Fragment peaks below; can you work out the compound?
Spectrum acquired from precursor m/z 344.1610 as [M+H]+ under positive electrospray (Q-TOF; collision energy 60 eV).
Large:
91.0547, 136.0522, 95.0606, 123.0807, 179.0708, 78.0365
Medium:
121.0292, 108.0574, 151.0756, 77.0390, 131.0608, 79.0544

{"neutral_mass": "343.1532", "precursor_ion": "C18H22N3O4+", "fragments": "179.0708 C10H11O3+; 151.0756 C9H11O2+; 123.0807 C8H11O+; 95.0606 C5H7N2+; 91.0547 C7H7+", "diagnostic_ions": "77.0390 = phenyl", "formula": "C18H21N3O4", "rdbe": "10", "groups": "amide, methoxy, benzene ring, pyridine", "smiles": "COc1cc(C(=O)NCCC(=O)Nc2ccccn2)cc(OC)c1C"}
